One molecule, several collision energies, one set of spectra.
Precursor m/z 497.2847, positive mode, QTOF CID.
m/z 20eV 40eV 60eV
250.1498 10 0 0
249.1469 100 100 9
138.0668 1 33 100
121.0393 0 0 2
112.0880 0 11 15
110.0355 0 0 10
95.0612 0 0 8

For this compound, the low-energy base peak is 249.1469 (C11H17N6O+) and the high-energy base peak is 138.0668 (C6H8N3O+).
So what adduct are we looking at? [2M+H]+
MS2 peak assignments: 249.1469 C11H17N6O+, 138.0668 C6H8N3O+, 112.0880 C5H10N3+
Neutral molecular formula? C11H16N6O
Suggested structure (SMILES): CCn1cc(NC(=O)Nc2c(C)n[nH]c2C)cn1
What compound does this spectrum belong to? 1-(3,5-dimethyl-1H-pyrazol-4-yl)-3-(1-ethyl-1H-pyrazol-4-yl)urea
